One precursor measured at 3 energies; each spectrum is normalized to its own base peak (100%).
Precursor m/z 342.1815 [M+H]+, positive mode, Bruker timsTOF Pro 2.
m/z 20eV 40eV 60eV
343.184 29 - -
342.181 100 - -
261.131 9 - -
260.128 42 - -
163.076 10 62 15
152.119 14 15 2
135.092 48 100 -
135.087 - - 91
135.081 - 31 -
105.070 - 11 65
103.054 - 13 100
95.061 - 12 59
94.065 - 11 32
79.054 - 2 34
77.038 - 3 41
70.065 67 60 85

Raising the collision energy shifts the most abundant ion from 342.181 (C19H24N3O3+) to 103.054 (C8H7+).
- Interpreted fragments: 260.128 C15H18NO3+, 163.076 C10H11O2+, 152.119 C8H14N3+, 135.092 C8H11N2+, 135.081 C9H11O+, 105.070 C8H9+, 103.054 C8H7+, 95.061 C5H7N2+
- So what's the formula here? C19H23N3O3
- Suggested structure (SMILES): COc1cccc2c1OCC(C(=O)N1CCCC1c1cnn(C)c1)C2
